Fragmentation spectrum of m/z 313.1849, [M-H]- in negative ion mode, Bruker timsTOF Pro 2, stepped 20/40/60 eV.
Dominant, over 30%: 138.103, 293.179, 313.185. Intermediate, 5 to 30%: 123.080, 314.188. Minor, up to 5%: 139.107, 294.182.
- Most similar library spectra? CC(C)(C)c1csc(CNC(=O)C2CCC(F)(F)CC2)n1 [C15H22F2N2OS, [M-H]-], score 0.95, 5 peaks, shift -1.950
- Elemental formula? C15H24F2N4O
- DBE: 5
- Proposed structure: CC(C)c1nn(C)cc1NC(=O)NCCC1CCC(F)(F)C1
- Substance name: 1-[2-(3,3-difluorocyclopentyl)ethyl]-3-[1-methyl-3-(propan-2-yl)-1H-pyrazol-4-yl]urea
